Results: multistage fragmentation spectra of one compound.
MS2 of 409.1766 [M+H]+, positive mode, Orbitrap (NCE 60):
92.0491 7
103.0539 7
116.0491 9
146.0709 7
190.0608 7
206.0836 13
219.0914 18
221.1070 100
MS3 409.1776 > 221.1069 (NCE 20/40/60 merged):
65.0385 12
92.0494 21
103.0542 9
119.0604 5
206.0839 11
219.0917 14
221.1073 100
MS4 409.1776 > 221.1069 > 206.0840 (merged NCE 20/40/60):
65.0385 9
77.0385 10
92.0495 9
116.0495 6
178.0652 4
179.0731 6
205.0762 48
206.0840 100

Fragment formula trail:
C24H21N6O+ -(C9H8N4O)-> C15H13N2+ -(CH3)-> C14H10N2+
- State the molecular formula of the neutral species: C24H20N6O
- Structure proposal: O=C(NC(Cc1ccccc1)c1nc2ccccc2[nH]1)c1cc(-c2ccccn2)n[nH]1
